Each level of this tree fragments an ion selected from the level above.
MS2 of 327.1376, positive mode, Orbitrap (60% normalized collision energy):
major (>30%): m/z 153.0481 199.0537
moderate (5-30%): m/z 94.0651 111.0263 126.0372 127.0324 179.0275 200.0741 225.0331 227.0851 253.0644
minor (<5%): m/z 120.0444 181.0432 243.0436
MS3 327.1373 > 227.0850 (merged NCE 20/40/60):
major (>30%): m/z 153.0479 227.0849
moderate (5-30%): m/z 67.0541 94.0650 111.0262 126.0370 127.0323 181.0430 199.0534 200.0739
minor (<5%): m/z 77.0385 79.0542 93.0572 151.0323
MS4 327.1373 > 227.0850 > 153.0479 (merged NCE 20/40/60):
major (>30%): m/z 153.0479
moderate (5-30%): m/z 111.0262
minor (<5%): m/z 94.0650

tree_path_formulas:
C15H23N2O4S+ -(C5H8O2)-> C10H15N2O2S+ -(C3H6O2)-> C7H9N2S+
ADDUCT: [M+H]+
FORMULA: C15H22N2O4S
SMILES: CCOC(=O)C1CCc2nc(NC(=O)OC(C)(C)C)sc2C1
